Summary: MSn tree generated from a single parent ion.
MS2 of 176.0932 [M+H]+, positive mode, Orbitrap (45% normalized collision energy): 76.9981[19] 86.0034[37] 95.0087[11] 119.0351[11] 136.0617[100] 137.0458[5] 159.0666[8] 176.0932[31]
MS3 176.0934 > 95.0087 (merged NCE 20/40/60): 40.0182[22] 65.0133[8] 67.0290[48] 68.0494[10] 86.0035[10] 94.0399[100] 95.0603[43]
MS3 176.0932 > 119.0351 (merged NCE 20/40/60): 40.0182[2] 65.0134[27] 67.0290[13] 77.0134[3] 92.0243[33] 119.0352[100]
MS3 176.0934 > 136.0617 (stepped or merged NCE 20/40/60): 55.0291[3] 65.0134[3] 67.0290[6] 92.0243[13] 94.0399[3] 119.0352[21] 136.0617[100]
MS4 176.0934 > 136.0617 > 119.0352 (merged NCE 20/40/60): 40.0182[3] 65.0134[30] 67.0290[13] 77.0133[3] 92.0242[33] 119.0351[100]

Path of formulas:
C8H10N5+ -(C3H7N)-> C5H3N4+
C8H10N5+ -(C3H4)-> C5H6N5+ -(H3N)-> C5H3N4+
{"formula": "C8H9N5", "smiles": "C(C)=Cn1cnc2c(N)ncnc21", "name": "(Z)-9-Propenyladenine"}
